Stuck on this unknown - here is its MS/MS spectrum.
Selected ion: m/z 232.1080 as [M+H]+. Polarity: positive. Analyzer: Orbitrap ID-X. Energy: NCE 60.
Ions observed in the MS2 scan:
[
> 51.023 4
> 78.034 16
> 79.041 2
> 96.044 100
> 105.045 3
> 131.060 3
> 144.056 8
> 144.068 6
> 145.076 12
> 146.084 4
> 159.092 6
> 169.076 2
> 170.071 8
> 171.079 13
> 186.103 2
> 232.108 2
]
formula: C12H13N3O2
smiles: n1c(C(=O)O)cc(C(C)C)n1-c1ccccn1
